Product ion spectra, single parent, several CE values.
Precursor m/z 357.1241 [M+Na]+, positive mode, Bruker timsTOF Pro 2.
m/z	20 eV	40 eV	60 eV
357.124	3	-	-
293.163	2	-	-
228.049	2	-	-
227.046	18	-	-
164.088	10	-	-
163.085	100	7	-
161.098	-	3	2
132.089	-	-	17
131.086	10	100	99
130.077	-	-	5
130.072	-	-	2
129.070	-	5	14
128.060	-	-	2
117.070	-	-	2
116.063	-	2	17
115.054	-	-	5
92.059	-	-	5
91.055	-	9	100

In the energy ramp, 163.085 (C7H12N2NaO+) starts as the base peak and 91.055 (C7H7+) ends as it.
1. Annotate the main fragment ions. 227.046 C7H12N2NaO3S+; 163.085 C7H12N2NaO+; 131.086 C10H11+; 129.070 C10H9+; 116.063 C9H8+; 91.055 C7H7+
2. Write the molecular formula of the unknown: C17H22N2O3S
3. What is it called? 5-tert-butyl-3-[(1,2,3,4-tetrahydronaphthalene-1-sulfonyl)methyl]-1,2,4-oxadiazole
4. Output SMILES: CC(C)(C)c1nc(CS(=O)(=O)C2CCCc3ccccc32)no1
